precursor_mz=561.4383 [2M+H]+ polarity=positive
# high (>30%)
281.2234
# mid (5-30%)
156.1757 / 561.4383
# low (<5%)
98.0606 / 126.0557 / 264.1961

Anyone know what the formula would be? C16H28N2O2. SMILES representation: CCC1(CC)CCCN(C(=O)C2CCNC(=O)C2)CC1. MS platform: Bruker timsTOF Pro 2. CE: 20/40/60 eV combined. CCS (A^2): 239.4.
